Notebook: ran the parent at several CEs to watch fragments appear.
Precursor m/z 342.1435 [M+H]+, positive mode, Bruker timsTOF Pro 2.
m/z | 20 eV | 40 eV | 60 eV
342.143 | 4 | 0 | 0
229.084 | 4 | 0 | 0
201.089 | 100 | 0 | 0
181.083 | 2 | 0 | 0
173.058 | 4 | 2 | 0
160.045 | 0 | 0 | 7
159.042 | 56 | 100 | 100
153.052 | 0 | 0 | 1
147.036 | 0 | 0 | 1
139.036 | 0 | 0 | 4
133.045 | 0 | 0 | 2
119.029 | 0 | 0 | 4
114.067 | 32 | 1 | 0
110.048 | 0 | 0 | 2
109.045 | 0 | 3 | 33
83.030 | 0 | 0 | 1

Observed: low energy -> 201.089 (C11H12F3+) base peak; high energy -> 159.042 (C8H6F3+) base peak.
fragments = 201.089 C11H12F3+, 159.042 C8H6F3+, 114.067 C4H8N3O+, 109.045 C7H6F+
formula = C16H18F3N3O2
smiles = N(C(=O)C(CC)Cc1ccc(C(F)(F)F)cc1)C(C)c1ncon1
